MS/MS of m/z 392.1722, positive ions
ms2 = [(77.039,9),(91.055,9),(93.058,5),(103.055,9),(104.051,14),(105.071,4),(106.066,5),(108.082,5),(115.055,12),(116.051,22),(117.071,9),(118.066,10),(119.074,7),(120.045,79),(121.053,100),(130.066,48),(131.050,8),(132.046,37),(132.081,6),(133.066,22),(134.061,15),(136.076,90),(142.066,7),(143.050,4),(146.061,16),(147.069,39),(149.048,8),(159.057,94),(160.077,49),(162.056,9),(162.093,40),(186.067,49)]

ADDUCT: [M+H]+
FORMULA: C21H21N5O3
FRAGMENTS: 186.067 C10H8N3O+; 162.093 C10H12NO+; 160.077 C10H10NO+; 159.057 C9H7N2O+; 136.076 C8H10NO+; 132.046 C8H6NO+; 130.066 C9H8N+; 120.045 C7H6NO+
SMILES: COc1ccccc1N1CCC(NC(=O)c2ccccc2Cn2cncn2)C1=O
INSTRUMENT: Bruker timsTOF Pro 2
COLLISION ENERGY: 60 eV
CCS: 188.2
